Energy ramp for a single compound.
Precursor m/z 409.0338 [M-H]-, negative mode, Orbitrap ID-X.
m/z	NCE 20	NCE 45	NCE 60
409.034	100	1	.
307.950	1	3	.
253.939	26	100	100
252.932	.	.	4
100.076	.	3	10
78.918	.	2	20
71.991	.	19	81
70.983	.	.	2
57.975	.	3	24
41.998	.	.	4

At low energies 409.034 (C16H18BrN4O2S-) dominates the spectrum; 253.939 (C8H5BrN3S-) does so at high energies.
{"fragments": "253.939 C8H5BrN3S-, 78.918 Br-", "formula": "C16H19BrN4O2S", "smiles": "CC(C)(C)C(=O)NCCC(=O)Nc1nc(-c2ccc(Br)cn2)cs1"}
